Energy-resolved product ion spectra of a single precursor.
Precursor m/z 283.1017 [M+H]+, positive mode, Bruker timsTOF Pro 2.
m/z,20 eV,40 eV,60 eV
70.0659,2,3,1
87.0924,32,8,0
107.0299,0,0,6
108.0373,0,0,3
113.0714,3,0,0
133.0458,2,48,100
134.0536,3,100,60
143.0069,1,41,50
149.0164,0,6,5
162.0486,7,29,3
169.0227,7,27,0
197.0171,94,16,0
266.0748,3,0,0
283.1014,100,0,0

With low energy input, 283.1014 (C14H17ClFN2O+) is the prominent product ion; with high energy input, 133.0458 (C9H6F+) is.
{"fragments": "197.0171 C10H7ClFO+; 169.0227 C9H7ClF+; 143.0069 C7H5ClF+; 134.0536 C9H7F+; 133.0458 C9H6F+; 87.0924 C4H11N2+", "formula": "C14H16ClFN2O", "smiles": "NC1CCN(C(=O)C2CC2c2c(F)cccc2Cl)C1"}
